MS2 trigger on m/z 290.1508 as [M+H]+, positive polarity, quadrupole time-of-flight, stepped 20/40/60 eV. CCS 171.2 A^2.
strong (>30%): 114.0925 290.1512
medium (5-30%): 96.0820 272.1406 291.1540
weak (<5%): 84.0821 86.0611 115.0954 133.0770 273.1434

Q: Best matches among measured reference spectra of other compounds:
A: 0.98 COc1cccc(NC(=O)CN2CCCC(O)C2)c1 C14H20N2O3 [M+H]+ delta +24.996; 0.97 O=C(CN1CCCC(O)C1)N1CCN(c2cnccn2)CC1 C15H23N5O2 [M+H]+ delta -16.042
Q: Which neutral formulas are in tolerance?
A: C15H19N3O3 (+3.1 ppm), C11H23F3NO2P (+5.8 ppm), C12H23N3O3S (-8.6 ppm); 20 CHNOPSFCl formulas within 10 ppm
Q: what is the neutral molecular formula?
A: C15H19N3O3
Q: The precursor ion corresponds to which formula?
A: C15H20N3O3+
Q: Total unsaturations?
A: 8
Q: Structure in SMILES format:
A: O=C1CN(C(=O)CN2CCCC(O)C2)c2ccccc2N1
Q: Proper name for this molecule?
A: 4-[2-(3-hydroxypiperidin-1-yl)acetyl]-1,2,3,4-tetrahydroquinoxalin-2-one
